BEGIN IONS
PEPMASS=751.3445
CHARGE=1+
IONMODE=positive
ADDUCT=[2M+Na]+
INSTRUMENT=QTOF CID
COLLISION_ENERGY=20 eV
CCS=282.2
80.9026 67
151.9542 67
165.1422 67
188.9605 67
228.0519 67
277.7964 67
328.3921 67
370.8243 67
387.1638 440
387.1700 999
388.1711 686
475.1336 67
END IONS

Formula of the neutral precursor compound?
C22H24N2O3
